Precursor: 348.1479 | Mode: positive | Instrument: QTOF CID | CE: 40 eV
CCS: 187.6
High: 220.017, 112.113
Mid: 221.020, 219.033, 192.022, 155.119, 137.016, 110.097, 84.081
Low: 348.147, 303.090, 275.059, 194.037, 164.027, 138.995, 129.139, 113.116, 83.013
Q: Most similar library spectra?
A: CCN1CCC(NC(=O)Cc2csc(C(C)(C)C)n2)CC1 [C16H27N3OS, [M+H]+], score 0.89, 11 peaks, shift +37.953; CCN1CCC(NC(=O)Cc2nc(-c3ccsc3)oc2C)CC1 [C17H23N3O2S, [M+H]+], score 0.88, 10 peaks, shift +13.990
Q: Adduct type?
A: [M+H]+
Q: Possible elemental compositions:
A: C18H22ClN3O2 (+1.6 ppm), C8H23ClFN9OS (-3.6 ppm), C17H27Cl2NO2 (-3.6 ppm), C16H18F5N3 (-4.2 ppm), C9H23F2N7OS2 (+9.4 ppm); 64 CHNOPSFCl formulas within 10 ppm
Q: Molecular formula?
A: C18H22ClN3O2
Q: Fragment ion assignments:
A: 220.017 C11H7ClNO2+; 219.033 C11H8ClN2O+; 192.022 C10H7ClNO+; 164.027 C9H7ClN+; 155.119 C8H15N2O+; 112.113 C7H14N+; 110.097 C7H12N+; 84.081 C5H10N+
Q: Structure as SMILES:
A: CCN1CCC(NC(=O)Cc2coc(-c3ccc(Cl)cc3)n2)CC1
